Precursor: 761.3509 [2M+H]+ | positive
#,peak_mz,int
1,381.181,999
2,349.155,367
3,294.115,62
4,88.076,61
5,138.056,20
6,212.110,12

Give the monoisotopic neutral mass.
380.1736
Which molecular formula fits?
C22H24N2O4
Formula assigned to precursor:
C44H49N4O8+
Formula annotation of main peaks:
381.181 C22H25N2O4+; 349.155 C21H21N2O3+; 294.115 C18H16NO3+
SMILES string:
COCCN1CC(C(=O)Nc2cccc(-c3ccc4c(c3)CCO4)c2)CC1=O
Which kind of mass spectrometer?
Bruker timsTOF Pro 2
Energy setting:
20/40/60 eV combined
Collision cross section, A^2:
270.9
